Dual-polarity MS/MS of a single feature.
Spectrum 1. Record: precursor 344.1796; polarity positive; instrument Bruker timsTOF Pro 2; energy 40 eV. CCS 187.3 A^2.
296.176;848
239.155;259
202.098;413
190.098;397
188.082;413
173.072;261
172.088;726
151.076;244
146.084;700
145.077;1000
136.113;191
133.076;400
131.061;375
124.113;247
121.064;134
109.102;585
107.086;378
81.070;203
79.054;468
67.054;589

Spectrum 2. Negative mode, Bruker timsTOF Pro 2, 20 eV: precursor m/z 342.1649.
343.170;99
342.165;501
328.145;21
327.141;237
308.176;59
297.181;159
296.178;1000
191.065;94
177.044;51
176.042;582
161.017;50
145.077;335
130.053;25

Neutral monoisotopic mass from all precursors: 343.1723 from 344.1796 as [M+H]+, 343.1722 from 342.1649 as [M-H]-.
Question: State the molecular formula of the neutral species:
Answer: C19H25N3OS
Question: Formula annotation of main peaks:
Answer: from the [M+H]+ precursor, 296.176 C18H22N3O+; 172.088 C10H10N3+; 146.084 C9H10N2+; 145.077 C9H9N2+; 67.054 C5H7+
Question: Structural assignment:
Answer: CSCc1nc2ccccc2n1CC(=O)NCCC1=CCCCC1
